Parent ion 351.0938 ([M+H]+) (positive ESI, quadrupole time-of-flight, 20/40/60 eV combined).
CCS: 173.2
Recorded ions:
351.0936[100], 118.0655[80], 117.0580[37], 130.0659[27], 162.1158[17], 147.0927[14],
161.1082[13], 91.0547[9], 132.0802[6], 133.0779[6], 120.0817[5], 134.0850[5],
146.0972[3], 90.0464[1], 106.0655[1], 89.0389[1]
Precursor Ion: C17H20ClN2O2S+
Diagnostic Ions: 91.0547 = benzyl/tropylium
Formula: C17H19ClN2O2S
Smiles: Cc1ccc(Cl)cc1S(=O)(=O)N1CCN(C)Cc2ccccc21
